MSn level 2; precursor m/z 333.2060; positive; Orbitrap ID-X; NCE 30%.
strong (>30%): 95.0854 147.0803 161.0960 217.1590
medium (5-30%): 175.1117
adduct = [M+H]+
formula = C20H28O4
smiles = CC(C)=C1CC2(C)C(=CC1=O)CCC(OC(=O)C(C)=CCO)C2C
